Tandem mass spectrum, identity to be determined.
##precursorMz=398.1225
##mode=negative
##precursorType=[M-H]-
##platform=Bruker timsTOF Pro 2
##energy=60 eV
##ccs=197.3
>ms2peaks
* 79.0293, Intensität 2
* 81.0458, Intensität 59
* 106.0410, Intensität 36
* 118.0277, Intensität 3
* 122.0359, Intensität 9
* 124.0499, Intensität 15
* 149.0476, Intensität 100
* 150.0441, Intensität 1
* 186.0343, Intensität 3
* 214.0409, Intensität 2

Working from [M-H]-: M = 398.1225 + 1.0073 = 399.1298 Da.
Formula: C17H17N7O5, +1.7 ppm, RDBE 13 (one of 141 candidates at 10 ppm).
Consistent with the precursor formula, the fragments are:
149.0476 C6H5N4O-, loss of C11H11N3O4
124.0499 C5H6N3O-, loss of C12H10N4O4
122.0359 C5H4N3O-, loss of C12H12N4O4
106.0410 C5H4N3-, loss of C12H12N4O5
81.0458 C4H5N2-, loss of C13H11N5O5
Putative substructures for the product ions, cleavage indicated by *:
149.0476 *c1noc(-c2cnn(C)c2)n1
81.0458 *c1cnn(C)c1
The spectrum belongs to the C17H17N7O5 compound c1([N+](=O)[O-])cccc(NC(=O)N2CCOCC2c2noc(-c3cnn(C)c3)n2)c1.
